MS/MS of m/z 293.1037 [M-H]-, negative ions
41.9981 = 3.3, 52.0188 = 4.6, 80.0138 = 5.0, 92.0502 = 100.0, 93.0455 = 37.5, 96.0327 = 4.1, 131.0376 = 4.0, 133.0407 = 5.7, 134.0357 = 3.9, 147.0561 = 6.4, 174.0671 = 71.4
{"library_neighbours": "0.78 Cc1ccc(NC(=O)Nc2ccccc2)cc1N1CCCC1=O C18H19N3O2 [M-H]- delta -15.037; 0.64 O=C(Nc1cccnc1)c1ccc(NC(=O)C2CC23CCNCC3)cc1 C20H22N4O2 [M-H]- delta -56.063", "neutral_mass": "294.1117", "formula": "C16H14N4O2", "fragments": "174.0671 C9H8N3O-, 92.0502 C6H6N-, 80.0138 C4H2NO-", "diagnostic_ions": "41.9981 = cyanate", "smiles": "Cc1[nH]n(-c2ccccn2)c(=O)c1C(=O)Nc1ccccc1", "name": "DMT1 blocker 1", "instrument": "Orbitrap ID-X", "collision_energy": "NCE 60"}
